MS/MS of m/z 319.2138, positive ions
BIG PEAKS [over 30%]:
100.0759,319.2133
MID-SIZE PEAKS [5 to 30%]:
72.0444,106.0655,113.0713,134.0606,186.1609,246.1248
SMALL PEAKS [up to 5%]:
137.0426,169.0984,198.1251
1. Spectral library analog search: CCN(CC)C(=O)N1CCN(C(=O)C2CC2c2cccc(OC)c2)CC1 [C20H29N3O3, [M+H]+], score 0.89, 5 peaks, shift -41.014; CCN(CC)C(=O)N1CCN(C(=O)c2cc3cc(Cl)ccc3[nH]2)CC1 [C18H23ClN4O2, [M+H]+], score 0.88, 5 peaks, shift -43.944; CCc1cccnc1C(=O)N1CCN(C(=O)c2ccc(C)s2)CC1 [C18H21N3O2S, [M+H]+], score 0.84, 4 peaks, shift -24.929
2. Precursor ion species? [M+H]+
3. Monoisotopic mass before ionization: 318.2056
4. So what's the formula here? C17H26N4O2
5. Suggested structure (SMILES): CCN(CC)C(=O)N1CCN(C(=O)C(C)c2cccnc2)CC1
6. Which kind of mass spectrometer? Bruker timsTOF Pro 2
7. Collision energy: 20 eV
8. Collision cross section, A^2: 172.3
